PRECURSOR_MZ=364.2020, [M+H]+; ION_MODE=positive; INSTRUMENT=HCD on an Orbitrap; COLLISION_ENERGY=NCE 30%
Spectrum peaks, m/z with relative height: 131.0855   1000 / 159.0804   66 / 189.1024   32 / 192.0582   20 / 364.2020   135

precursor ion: C22H26N3O2+
formula: C22H25N3O2
groups: amide, benzene ring, pyridine, piperidine
smiles: Cc1ccccc1C1(C(=O)NC2CCN(C(=O)c3ccncc3)CC2)CC1
